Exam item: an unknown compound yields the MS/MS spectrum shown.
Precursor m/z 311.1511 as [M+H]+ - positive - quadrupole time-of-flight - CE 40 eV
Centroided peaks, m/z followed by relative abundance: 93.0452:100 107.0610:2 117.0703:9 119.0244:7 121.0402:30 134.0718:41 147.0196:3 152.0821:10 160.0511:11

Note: [M+H]+ assumed; M = 311.1511 - 1.0073 = 310.1438 Da.
My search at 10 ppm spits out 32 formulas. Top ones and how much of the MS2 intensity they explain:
C14H19FN4O3 -1.0 ppm, 100%
C17H18N4O2 +2.7 ppm, 100%
C14H22N4O2S -8.1 ppm, 100%
Tied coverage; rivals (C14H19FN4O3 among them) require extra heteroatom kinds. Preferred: C17H18N4O2, +2.7 ppm, RDBE 11.
Fragment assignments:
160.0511 C8H6N3O+, loss of C9H13NO
152.0821 C7H10N3O+, loss of C10H9NO
134.0718 C7H8N3+, loss of C10H11NO2
121.0402 C6H5N2O+, loss of C11H14N2O
93.0452 C5H5N2+, loss of C12H14N2O2
Fragment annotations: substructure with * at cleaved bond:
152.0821 *Nc1cccc(C(=O)NC)n1
93.0452 *Nc1cccc(*)n1
Our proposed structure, CNC(=O)c1cccc(NC(=O)NC2Cc3ccccc3C2)n1, matches the formula C17H18N4O2.
